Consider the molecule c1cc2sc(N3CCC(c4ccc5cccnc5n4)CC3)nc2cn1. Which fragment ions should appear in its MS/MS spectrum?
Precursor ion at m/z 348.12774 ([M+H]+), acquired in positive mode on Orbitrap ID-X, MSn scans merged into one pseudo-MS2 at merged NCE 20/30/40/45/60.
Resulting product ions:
• 348.12737,83 = C19H18N5S+
• 197.10732,100 = C13H13N2+
• 195.09172,9 = C13H11N2+
• 182.08390,14 = C12H10N2+
• 181.07600,38 = C12H9N2+
• 171.09165,29 = C11H11N2+
• 169.07600,23 = C11H9N2+
• 168.06818,30 = C11H8N2+
• 147.08025,15
• 119.08537,11
• 91.05409,10
• 81.03315,7
